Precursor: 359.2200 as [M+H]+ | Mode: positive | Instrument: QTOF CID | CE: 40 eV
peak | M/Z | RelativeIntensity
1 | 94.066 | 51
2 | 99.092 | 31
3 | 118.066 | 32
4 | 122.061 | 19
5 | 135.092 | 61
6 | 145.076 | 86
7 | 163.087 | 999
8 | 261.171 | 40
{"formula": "C18H26N6O2", "precursor_ion": "C18H27N6O2+", "fragments": "261.171 C14H21N4O+, 163.087 C9H11N2O+, 145.076 C9H9N2+, 135.092 C8H11N2+, 118.066 C8H8N+", "smiles": "CCc1nc(CN2CCN(C(=O)c3cnc(C)nc3C(C)C)CC2)no1"}
